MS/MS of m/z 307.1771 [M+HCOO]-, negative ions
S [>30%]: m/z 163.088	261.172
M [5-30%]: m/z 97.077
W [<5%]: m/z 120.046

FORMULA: C14H22N4O
PRECURSOR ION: C15H23N4O3-
NEUTRAL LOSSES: CH2O2 (formic acid from the adduct) to 261.172
GROUPS: amide; guanidine; benzene ring
SMILES: CCC(C)NC(N)=NCCNC(=O)c1ccccc1
INSTRUMENT: Bruker timsTOF Pro 2
COLLISION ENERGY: 20 eV
CCS: 178.0
